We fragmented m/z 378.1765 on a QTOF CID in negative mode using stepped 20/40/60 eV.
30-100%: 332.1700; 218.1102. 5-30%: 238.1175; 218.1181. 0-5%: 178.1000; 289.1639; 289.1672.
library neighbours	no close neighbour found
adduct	[M+HCOO]-
formula	C14H22F3N5O
neutral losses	CH2O2 (formic acid from the adduct) to 332.1700
smiles	Cc1n[nH]cc1CNC(=O)NCC1CCN(CC(F)(F)F)CC1
